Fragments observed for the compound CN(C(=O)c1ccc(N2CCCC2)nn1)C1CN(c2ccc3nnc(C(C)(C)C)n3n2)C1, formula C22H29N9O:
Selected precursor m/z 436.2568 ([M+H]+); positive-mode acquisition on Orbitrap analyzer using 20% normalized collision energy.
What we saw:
strong (>30%): 233.1398 205.1322 436.2563 204.1245
medium (5-30%): 340.1879 245.1398 231.1243 177.1138 273.1461
weak (<5%): 164.1183 232.1320 230.1400 285.1455 237.1221
